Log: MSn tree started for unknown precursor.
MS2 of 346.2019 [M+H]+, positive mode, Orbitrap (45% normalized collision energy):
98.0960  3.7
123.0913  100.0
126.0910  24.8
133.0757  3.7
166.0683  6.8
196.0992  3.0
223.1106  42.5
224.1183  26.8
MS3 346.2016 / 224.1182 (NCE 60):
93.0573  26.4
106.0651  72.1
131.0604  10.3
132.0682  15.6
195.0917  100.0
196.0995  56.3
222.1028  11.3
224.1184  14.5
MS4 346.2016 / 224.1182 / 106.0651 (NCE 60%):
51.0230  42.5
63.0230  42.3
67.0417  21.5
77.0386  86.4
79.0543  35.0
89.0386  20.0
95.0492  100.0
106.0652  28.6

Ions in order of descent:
C21H24N5+, minus C7H10N2 gives C14H14N3+, minus C7H6N2 gives C7H8N+
Formula: C21H23N5
Smiles: Cc1cccn2cc(-c3ccc(NC(C)c4cc(C)n(C)n4)cc3)nc12
